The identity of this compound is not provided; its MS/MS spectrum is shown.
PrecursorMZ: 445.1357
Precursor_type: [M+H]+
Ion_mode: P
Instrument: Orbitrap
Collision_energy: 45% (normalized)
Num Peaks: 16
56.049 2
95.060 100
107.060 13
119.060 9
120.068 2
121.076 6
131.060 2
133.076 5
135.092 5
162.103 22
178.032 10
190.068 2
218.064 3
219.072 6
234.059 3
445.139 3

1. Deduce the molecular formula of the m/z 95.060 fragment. C5H7N2+
2. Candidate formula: C21H24N4O3S2
3. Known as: 1-{[5-(2-CYCLOPENTYL-1,3-OXAZOL-5-YL)THIOPHEN-2-YL]SULFONYL}-4-(PYRIDIN-2-YL)PIPERAZINE
4. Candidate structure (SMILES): O=S(=O)(c1ccc(-c2cnc(C3CCCC3)o2)s1)N1CCN(c2ccccn2)CC1
